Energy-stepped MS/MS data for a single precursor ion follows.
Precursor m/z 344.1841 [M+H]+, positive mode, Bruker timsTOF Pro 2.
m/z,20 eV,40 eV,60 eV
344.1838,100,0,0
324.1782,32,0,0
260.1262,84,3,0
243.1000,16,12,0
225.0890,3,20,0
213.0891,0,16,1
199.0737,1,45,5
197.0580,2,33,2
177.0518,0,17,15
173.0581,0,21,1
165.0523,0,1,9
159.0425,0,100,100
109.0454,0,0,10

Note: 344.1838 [C18H25F3NO2+] is the top peak at low CE, replaced by 159.0425 [C8H6F3+] once the energy is high.
Molecular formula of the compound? C18H24F3NO2. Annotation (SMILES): CCC(C)C(=O)NCC1(c2cccc(C(F)(F)F)c2)CCOCC1.
